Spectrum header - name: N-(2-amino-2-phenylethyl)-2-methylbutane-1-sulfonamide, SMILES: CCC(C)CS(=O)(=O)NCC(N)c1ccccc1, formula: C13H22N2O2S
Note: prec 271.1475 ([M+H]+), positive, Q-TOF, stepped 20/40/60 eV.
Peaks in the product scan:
Large, over 30%: m/z 120.0814 [C8H10N+]
Medium, 5 to 30%: m/z 71.0857 [C5H11+]; 77.0388 [C6H5+]; 91.0544 [C7H7+]; 103.0546 [C8H7+]; 118.0653 [C8H8N+]; 119.0729 [C8H9N+]; 190.1608; 254.1213 [C13H20NO2S+]
Small, up to 5%: m/z 93.0703 [C7H9+]; 134.0609; 256.1194
Ion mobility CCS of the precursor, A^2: 167.2
